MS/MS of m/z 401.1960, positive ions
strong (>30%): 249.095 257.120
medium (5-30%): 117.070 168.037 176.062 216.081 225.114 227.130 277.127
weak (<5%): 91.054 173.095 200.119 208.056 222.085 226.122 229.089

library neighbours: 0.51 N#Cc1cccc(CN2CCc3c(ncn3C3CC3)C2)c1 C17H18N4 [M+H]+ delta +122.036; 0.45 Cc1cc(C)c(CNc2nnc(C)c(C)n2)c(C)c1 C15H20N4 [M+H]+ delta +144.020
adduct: [M+H]+
formula: C22H23F3N4
precursor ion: C22H24F3N4+
diagnostic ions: 91.054 = benzyl/tropylium
smiles: FC(F)(F)c1c(N2CCC(c3ccccc3)CC2)ccn2c(CC3CC3)nnc12
instrument: Orbitrap ID-X
collision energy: NCE 60%
